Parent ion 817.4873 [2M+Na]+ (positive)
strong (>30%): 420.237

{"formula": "C22H31N5O2", "precursor_ion": "C44H62N10NaO4+", "fragments": "420.237 C22H31N5NaO2+", "instrument": "Bruker timsTOF Pro 2", "collision_energy": "40 eV", "ccs": "288.1"}
